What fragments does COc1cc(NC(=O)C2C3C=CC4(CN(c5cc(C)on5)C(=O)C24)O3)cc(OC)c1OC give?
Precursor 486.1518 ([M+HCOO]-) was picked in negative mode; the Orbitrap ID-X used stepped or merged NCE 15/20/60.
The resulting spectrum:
m/z	44.9976	82.0292	96.0322	109.0400	152.0344	167.0576	177.0661	213.0659	231.0765	440.1454
Relative intensity	56	18	100	2	4	3	83	5	16	41
